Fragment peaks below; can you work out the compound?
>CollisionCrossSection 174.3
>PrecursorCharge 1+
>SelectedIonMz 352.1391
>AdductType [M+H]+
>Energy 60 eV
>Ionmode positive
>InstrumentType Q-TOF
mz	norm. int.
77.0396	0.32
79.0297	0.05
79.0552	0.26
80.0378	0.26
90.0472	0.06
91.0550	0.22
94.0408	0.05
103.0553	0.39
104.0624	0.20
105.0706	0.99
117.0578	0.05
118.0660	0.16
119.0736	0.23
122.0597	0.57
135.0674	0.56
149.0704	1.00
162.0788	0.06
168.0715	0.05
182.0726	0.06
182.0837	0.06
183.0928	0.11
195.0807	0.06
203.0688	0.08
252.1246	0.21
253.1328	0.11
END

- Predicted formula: C16H16F3N5O
- Predicted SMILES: Cc1nc2ccc(NCc3cccc(COCC(F)(F)F)c3)nn2n1
